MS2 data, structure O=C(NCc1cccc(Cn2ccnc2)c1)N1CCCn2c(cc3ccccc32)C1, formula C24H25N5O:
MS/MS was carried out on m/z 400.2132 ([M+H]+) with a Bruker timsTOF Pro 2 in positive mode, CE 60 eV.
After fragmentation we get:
146.061 100 C9H8NO+
144.081 77 C10H10N+
218.097 53
231.104 37
232.111 33
185.108 30 C12H13N2+
130.065 28 C9H8N+
